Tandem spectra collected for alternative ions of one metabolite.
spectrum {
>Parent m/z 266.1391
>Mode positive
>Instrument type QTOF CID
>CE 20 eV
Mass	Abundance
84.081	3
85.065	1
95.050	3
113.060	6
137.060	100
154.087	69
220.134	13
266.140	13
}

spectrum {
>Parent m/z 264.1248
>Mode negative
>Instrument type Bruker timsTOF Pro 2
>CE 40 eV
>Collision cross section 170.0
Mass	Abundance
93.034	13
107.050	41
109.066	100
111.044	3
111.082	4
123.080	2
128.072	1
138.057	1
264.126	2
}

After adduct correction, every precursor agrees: 265.1318 from 266.1391 as [M+H]+; 265.1321 from 264.1248 as [M-H]-.
Q: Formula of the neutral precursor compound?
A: C14H19NO4
Q: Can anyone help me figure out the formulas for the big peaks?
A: from the [M-H]- precursor, 111.082 C7H11O-; 109.066 C7H9O-; 107.050 C7H7O-; 93.034 C6H5O-
Q: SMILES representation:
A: CCc1cc(C)c(C(=O)NC(C)(C(=O)O)C2CC2)o1
